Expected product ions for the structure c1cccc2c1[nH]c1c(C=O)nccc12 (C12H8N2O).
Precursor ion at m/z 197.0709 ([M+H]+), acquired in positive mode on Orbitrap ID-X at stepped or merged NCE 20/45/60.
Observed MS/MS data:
strong (over 30%): 169.0759	197.0708. medium (5 to 30%): 115.0540	140.0494	167.0603	168.0682	185.0709. weak (up to 5%): 142.0651.
